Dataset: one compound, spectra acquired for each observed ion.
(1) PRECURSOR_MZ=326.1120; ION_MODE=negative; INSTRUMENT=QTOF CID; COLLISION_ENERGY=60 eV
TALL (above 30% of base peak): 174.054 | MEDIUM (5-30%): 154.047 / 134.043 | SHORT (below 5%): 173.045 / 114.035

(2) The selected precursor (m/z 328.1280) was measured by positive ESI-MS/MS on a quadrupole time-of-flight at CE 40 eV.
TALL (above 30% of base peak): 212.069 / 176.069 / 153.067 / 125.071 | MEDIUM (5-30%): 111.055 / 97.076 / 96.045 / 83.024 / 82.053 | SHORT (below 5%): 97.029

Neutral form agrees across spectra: 327.1193 from 326.1120 as [M-H]-, 327.1207 from 328.1280 as [M+H]+.
{"formula": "C15H16F3N3O2", "fragments": "from the [M+H]+ precursor, 212.069 C11H9F3N+, 176.069 C8H9F3N+, 153.067 C7H9N2O2+, 125.071 C6H9N2O+, 97.076 C5H9N2+", "smiles": "Cc1noc(CCCC(=O)Nc2ccc(C)c(C(F)(F)F)c2)n1", "name": "4-(3-methyl-1,2,4-oxadiazol-5-yl)-N-[4-methyl-3-(trifluoromethyl)phenyl]butanamide"}
